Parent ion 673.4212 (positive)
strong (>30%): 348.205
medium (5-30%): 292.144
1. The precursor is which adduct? [2M+Na]+
2. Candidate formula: C20H27N3O
3. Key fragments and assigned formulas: 348.205 C20H27N3NaO+, 292.144 C18H18N3O+
4. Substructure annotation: amide, benzene ring, pyrazole
5. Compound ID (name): 1-tert-butyl-5-cyclopropyl-N-ethyl-N-(2-methylphenyl)-1H-pyrazole-3-carboxamide
6. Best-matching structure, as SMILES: O=C(c1cc(C2CC2)n(C(C)(C)C)n1)N(CC)c1ccccc1C
7. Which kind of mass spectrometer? Bruker timsTOF Pro 2
8. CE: 60 eV
9. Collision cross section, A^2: 266.7
